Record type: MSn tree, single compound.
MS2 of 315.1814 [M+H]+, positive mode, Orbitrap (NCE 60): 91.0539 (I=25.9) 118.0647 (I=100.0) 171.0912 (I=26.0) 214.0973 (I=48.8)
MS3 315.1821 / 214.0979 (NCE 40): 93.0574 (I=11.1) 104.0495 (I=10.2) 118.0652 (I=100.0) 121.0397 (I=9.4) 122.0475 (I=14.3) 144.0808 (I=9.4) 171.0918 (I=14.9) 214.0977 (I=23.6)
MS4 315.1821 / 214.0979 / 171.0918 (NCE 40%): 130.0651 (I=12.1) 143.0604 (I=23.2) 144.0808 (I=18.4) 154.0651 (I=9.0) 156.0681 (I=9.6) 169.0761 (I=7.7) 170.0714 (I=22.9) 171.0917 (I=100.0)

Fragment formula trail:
C17H23N4O2+, minus C5H11NO gives C12H12N3O+, minus CHNO gives C11H11N2+
Q: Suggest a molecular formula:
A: C17H22N4O2
Q: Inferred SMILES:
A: Cc1nn(-c2ccccc2)c(C)c1NC(=O)NCC1CCCO1
